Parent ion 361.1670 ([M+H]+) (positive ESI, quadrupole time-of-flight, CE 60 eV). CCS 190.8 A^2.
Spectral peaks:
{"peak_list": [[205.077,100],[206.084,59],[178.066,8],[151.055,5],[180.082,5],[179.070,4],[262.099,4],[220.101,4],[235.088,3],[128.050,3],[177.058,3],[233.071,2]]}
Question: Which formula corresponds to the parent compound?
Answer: C21H20N4O2
Question: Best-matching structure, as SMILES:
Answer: NC(=O)C1CCN(C(=O)c2cc(-c3ccncc3)nc3ccccc23)CC1
